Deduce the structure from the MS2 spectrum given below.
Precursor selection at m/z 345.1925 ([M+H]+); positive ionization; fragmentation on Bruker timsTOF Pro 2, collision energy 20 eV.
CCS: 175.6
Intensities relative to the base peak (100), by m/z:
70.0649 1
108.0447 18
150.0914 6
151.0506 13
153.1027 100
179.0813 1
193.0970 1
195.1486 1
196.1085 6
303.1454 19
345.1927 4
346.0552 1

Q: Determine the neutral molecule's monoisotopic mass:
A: 344.1848
Q: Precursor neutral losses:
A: C3H6 (propene) to 303.1454
Q: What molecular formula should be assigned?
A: C18H24N4O3
Q: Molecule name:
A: 2-(3-methyl-1,2-oxazol-5-yl)-N-{[2-(propan-2-yloxy)pyridin-3-yl]methyl}pyrrolidine-1-carboxamide
Q: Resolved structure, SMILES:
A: n1oc(C2CCCN2C(=O)NCc2cccnc2OC(C)C)cc1C
